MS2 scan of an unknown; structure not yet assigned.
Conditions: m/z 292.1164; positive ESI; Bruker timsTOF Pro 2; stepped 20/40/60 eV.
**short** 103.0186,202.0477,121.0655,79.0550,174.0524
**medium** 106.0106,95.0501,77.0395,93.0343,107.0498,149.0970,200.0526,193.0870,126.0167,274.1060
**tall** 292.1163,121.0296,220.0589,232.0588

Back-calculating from [M+H]+, 292.1164 - 1.0073 yields a neutral mass of 291.1091 Da.
Of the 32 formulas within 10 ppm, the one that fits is C13H16F3NO3 (+3.1 ppm, RDBE 5).
Fragment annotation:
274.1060 C13H15F3NO2+, loss of water (H2O)
232.0588 C10H9F3NO2+, loss of C3H8O
220.0589 C9H9F3NO2+, loss of C4H8O
193.0870 C11H13O3+, loss of C2H4F3N
126.0167 C3H3F3NO+, loss of C10H14O2
106.0106 C3H2F2NO+, loss of C10H15FO2
Substructures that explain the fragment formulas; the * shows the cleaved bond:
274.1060 *C(CC)COc1ccc(C(=O)NCC(F)(F)F)cc1
232.0588 *COc1ccc(C(=O)NCC(F)(F)F)cc1
220.0589 *Oc1ccc(C(=O)NCC(F)(F)F)cc1
193.0870 *C(=O)c1ccc(OCC(O)CC)cc1
The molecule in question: 4-[(2S)-2-hydroxybutoxy]-N-(2,2,2-trifluoroethyl)benzamide (C13H16F3NO3), SMILES CCC(O)COc1ccc(C(=O)NCC(F)(F)F)cc1.
